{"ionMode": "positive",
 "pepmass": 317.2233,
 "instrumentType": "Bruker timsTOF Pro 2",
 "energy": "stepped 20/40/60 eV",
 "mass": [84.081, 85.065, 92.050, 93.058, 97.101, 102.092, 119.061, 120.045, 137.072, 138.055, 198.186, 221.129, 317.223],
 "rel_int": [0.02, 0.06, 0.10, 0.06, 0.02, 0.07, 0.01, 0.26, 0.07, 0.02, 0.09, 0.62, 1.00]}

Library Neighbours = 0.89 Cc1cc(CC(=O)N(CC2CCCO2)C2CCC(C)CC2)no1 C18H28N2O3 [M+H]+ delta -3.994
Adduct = [M+H]+
Candidate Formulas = C12H28N8S (+0.8 ppm), C18H33ClO2 (-2.8 ppm), C19H28N2O2 (+3.0 ppm), C9H26F2N8O2 (+4.3 ppm), C12H25FN8O (+7.9 ppm); 13 CHNOPSFCl formulas within 10 ppm
Formula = C19H28N2O2
Fragments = 221.129 C12H17N2O2+, 198.186 C12H24NO+, 137.072 C7H9N2O+, 120.045 C7H6NO+, 102.092 C5H12NO+, 93.058 C6H7N+, 92.050 C6H6N+, 85.065 C5H9O+
Smiles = c1ccncc1CC(=O)N(CC1CCCO1)C1CCC(C)CC1
